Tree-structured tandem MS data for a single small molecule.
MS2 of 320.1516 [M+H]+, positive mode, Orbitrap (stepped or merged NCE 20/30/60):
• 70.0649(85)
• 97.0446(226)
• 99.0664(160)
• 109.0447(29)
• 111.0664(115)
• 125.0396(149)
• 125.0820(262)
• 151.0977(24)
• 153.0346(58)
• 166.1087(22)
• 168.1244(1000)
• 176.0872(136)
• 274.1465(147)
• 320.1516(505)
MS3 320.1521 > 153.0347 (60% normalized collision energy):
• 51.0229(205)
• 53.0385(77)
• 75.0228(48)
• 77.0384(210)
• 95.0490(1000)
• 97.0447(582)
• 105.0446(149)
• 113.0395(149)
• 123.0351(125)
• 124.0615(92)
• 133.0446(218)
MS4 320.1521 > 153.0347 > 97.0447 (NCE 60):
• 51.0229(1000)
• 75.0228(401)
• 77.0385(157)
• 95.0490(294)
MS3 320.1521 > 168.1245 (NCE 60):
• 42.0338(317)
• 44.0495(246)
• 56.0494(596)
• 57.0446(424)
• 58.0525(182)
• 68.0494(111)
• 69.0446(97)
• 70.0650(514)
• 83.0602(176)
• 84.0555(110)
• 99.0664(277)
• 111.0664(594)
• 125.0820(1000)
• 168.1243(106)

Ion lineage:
C15H19FN5O2+ -(C7H13N5)-> C8H6FO2+ -(C2O2)-> C6H6F+
C15H19FN5O2+ -(C8H5FO2)-> C7H14N5+
- what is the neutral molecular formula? C15H18FN5O2
- Write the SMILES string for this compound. Cn1cnnc1N1CCN(C(C(=O)O)c2ccc(F)cc2)CC1
